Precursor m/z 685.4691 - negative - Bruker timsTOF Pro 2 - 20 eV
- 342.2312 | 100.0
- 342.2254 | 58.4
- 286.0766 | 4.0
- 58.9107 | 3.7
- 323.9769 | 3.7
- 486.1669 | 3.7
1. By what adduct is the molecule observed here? [2M-H]-
2. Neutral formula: C19H29N5O
3. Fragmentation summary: 342.2312 C19H28N5O-
4. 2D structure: n1c(C)c(C(=O)Nc2cc(CC3CCCCC3)n[nH]2)cn1C(C)(C)C
